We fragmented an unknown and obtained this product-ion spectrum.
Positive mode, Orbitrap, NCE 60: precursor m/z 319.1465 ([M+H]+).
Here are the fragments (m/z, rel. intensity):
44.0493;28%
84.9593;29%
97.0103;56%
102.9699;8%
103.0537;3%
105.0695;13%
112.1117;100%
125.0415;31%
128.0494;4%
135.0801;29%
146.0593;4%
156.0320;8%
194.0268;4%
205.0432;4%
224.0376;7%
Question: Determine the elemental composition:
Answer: C17H22N2O2S
Question: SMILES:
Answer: COc1ccc(CCNC(=O)NC(C)Cc2cccs2)cc1
